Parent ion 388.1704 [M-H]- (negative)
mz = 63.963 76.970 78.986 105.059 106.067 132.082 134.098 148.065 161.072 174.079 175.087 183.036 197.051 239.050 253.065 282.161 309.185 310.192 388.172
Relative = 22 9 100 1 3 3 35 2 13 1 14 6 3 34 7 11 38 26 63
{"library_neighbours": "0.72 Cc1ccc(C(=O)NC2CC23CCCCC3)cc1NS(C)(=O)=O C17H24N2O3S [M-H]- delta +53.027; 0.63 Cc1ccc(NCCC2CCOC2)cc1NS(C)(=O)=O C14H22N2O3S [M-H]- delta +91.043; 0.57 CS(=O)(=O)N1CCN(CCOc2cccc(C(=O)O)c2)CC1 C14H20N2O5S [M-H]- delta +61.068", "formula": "C20H27N3O3S", "fragments": "310.192 C19H24N3O-; 309.185 C19H23N3O-; 239.050 C10H11N2O3S-; 175.087 C10H11N2O-; 161.072 C9H9N2O-; 134.098 C9H12N-; 78.986 CH3O2S-; 63.963 O2S-", "smiles": "CCN(CCNC(=O)c1ccc(C)c(NS(C)(=O)=O)c1)c1ccccc1C", "instrument": "Bruker timsTOF Pro 2", "collision_energy": "40 eV", "ccs": "196.4"}
